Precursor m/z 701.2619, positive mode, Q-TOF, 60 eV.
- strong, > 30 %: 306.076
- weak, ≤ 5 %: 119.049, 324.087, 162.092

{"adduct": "[2M+H]+", "formula": "C20H18N2O4", "smiles": "CCNC(=O)c1cccc(CNC(=O)c2cc3ccccc3c(=O)o2)c1"}
